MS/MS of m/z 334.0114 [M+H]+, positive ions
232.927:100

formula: C12H16BrNO3S
fragments: 232.927 C7H6BrO2S+
groups: secondary amine, thiophene, aryl bromide
smiles: Brc1sc(CNCC2CCOC2)c2c1OCCO2
instrument: Orbitrap ID-X
collision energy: NCE 15
